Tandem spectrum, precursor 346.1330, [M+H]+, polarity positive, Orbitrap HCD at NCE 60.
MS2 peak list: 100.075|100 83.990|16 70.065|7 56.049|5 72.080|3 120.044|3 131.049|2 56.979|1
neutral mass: 345.1259
precursor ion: C16H20N5O2S+
fragments: 100.075 C5H10NO+, 70.065 C4H8N+, 56.049 C3H6N+
diagnostic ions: 100.075 = methylene-morpholinium
formula: C16H19N5O2S
rdbe: 10
groups: tertiary amine; benzene ring; morpholine
smiles: C1COCCN1Cc1nnc2sc(-c3ccccc3OCC)nn12
